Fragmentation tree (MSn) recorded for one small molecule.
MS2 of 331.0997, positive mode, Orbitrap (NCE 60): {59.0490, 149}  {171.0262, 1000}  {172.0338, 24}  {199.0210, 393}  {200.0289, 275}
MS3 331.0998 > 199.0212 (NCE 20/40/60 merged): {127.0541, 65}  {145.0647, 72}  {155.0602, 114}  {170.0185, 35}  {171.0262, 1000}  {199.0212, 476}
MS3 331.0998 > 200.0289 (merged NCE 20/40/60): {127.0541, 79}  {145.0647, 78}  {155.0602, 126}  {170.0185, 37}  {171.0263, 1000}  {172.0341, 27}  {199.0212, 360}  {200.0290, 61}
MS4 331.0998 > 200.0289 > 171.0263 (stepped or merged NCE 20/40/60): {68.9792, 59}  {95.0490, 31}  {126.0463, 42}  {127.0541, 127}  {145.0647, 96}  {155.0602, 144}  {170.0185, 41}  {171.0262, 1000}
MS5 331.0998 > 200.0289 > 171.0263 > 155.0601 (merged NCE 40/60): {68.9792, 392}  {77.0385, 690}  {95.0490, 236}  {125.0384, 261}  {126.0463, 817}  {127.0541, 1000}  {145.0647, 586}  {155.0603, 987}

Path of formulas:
C18H19O4S+ -(C6H12O3)-> C12H7OS+
C18H19O4S+ -(C6H11O3)-> C12H8OS+ -(CHO)-> C11H7S+
Adduct: [M+H]+
Deduce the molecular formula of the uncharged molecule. C18H18O4S
Compound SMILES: CCOC(=O)C(C)(C)Oc1cccc2c3ccccc3[s+]([O-])c12
